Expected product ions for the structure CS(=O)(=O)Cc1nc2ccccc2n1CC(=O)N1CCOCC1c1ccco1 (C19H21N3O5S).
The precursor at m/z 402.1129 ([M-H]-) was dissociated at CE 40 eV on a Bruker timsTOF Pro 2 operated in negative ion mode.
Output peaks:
249.0339 (100, C11H9N2O3S-), 223.0547 (46, C10H11N2O2S-), 170.0485 (42), 171.0560 (30, C10H7N2O-), 145.0763 (19, C9H9N2-), 234.0098 (12), 159.0563 (11, C9H7N2O-), 169.0402 (9, C10H5N2O-), 78.9861 (6, CH3O2S-), 187.0510 (6), 208.0314 (5, C9H8N2O2S-), 143.0611 (4, C9H7N2-)
Ion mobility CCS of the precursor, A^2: 188.5
